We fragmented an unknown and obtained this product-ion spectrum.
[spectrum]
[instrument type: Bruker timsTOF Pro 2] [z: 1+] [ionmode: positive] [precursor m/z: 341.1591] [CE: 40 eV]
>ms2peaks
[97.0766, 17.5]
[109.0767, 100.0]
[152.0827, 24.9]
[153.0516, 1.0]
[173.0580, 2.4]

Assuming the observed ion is [M+H]+, M is 341.1591 - 1.0073 = 340.1518 Da.
At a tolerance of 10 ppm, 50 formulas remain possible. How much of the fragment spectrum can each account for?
C16H19F3N4O +2.1 ppm, 100%
C14H16N10O +2.8 ppm, 100%
C18H20N4O3 -5.0 ppm, 100%
C9H16F4N10 +6.7 ppm, 100%
Candidates C16H19F3N4O and C14H16N10O explain the spectrum equally; C16H19F3N4O is correct (+2.1 ppm, RDBE 8).
Can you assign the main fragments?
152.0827 C7H10N3O+, loss of C9H10F3N
97.0766 C5H9N2+, loss of C11H11F3N2O
Substructure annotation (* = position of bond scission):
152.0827 *C(=O)NCc1cnn(C)c1C
97.0766 *c1cnn(C)c1C
Output: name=3-[(1,5-dimethyl-1H-pyrazol-4-yl)methyl]-1-{1-[3-(trifluoromethyl)phenyl]ethyl}urea; formula=C16H19F3N4O; smiles=FC(F)(F)c1cccc(C(C)NC(=O)NCc2cnn(C)c2C)c1
